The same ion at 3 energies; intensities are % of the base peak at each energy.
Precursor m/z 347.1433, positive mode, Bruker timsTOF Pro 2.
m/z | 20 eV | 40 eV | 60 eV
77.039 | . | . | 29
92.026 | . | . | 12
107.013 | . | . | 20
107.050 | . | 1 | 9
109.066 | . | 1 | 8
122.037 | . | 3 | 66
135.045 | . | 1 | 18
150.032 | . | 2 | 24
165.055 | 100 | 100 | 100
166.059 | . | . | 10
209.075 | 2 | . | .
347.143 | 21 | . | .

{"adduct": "[M+H]+", "fragments": "165.055 C9H9O3+; 135.045 C8H7O2+; 122.037 C7H6O2+; 92.026 C6H4O+; 77.039 C6H5+", "formula": "C18H22N2O3S", "smiles": "COc1ccc(C(=O)N2CCCC(c3nc(C)cs3)C2)c(OC)c1"}
